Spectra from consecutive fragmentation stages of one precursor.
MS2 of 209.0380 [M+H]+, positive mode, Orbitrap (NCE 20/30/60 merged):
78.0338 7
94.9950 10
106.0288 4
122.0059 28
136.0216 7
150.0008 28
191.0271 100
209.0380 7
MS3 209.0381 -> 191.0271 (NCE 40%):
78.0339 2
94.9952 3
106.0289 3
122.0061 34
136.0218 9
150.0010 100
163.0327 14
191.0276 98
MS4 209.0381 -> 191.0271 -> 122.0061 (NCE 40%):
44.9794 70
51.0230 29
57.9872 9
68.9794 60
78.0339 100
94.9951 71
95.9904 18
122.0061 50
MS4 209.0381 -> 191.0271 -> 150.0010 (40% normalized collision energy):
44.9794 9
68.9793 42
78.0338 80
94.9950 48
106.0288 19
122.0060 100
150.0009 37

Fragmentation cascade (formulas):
C9H9N2O2S+ -(H2O)-> C9H7N2OS+ -(C2H3N)-> C7H4NOS+
{"formula": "C9H8N2O2S", "smiles": "C(=O)(O)c1c[nH]cc1-c1csc(C)n1"}
